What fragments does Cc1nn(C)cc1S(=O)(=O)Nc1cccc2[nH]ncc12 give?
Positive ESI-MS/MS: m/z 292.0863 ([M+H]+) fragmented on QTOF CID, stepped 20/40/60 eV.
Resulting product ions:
292.087	51	C12H14N5O2S+
159.023	4	C5H7N2O2S+
133.064	100
132.056	21	C7H6N3+
116.037	5	C7H4N2+
106.053	26
105.045	16
97.075	2	C5H9N2+
96.068	3	C5H8N2+
79.042	11	C5H5N+
